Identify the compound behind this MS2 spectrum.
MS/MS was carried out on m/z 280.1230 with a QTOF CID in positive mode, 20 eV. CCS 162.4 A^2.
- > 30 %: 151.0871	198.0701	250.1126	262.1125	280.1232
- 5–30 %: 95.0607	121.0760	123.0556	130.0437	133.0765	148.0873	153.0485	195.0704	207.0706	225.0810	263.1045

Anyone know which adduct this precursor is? [M+H]+
Theoretical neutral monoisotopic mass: 279.1154
Elemental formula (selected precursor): C12H18N5OS+
Assign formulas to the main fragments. 262.1125 C12H16N5S+; 250.1126 C11H16N5S+; 198.0701 C8H12N3OS+; 151.0871 C8H11N2O+; 133.0765 C8H9N2+; 130.0437 C4H8N3S+; 123.0556 C6H7N2O+; 95.0607 C5H7N2+
Which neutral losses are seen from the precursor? H2O (water) to 262.1125; CH2O (formaldehyde) to 250.1126
Based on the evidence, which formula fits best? C12H17N5OS
How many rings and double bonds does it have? 7
Groups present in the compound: aniline nitrogen, pyrazole
Propose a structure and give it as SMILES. C1(Nc2nc(CC)ns2)CCOC1c1cnn(C)c1
